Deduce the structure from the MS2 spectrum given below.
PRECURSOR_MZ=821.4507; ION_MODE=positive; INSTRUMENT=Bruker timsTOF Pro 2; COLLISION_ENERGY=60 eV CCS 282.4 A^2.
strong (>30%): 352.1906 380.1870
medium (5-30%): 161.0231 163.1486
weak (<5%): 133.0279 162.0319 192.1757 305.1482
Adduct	[2M+H]+
Neutral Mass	410.2206
Formula	C24H30N2O4
Smiles	CNC(=O)CN(CC12CC3CC(CC(C)(C3)C1)C2)C(=O)c1cccc2c1OC(=O)C2
